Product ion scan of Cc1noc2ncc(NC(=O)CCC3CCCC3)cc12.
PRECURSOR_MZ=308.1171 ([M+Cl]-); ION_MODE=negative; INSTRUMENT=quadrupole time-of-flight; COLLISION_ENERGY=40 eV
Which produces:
5 to 30%: 213.104 257.117. over 30%: 160.014.
CCS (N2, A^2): 247.0
